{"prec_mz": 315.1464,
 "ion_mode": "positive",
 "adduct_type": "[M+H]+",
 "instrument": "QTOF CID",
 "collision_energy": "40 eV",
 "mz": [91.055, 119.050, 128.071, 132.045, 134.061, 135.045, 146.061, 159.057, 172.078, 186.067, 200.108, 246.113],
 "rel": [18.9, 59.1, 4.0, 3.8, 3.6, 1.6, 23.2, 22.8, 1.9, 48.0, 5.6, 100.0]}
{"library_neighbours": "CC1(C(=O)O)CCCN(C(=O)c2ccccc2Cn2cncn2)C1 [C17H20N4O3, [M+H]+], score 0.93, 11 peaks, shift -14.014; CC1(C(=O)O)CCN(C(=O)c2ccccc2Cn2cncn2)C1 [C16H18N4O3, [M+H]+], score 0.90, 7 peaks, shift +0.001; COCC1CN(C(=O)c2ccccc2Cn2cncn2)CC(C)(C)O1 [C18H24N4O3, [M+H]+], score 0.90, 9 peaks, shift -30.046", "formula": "C16H18N4O3", "precursor_ion": "C16H19N4O3+", "fragments": "246.113 C14H16NO3+; 186.067 C10H8N3O+; 146.061 C9H8NO+; 119.050 C8H7O+; 91.055 C7H7+", "smiles": "O=C(O)C1CCCN(C(=O)c2ccccc2Cn2cncn2)C1"}
